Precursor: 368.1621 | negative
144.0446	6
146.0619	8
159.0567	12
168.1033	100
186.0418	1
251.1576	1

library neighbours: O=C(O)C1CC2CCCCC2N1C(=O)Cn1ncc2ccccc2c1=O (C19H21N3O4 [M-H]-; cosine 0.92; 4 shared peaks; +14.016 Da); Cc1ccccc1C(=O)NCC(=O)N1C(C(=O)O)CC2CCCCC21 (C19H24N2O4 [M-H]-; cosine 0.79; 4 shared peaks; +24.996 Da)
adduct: [M-H]-
neutral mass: 369.1689
formula: C20H23N3O4
fragments: 168.1033 C9H14NO2-, 159.0567 C9H7N2O-, 144.0446 C9H6NO-
groups: carboxylic acid; amide; benzene ring; pyrrolidine
smiles: Cc1nn(CC(=O)N2C(C(=O)O)CC3CCCCC32)c(=O)c2ccccc12
instrument: Bruker timsTOF Pro 2
collision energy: 40 eV
ccs: 197.8
